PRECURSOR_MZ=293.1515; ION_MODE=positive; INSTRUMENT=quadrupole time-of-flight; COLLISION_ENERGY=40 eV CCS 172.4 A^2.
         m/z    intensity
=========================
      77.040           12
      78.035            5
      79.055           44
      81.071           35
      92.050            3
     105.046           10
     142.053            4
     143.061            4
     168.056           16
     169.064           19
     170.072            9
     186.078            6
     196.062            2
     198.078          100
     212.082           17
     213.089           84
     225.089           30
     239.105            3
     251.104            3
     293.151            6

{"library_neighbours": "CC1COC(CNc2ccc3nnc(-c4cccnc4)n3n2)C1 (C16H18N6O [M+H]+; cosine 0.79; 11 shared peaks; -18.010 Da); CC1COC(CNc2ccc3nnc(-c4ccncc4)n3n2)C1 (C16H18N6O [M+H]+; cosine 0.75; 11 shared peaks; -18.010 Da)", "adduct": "[M+H]+", "formula": "C16H16N6", "fragments": "225.089 C11H9N6+; 213.089 C10H9N6+; 198.078 C10H8N5+; 81.071 C6H9+; 79.055 C6H7+", "smiles": "C(=CC1CC1)CNc1ccc2nnc(-c3ccccn3)n2n1"}
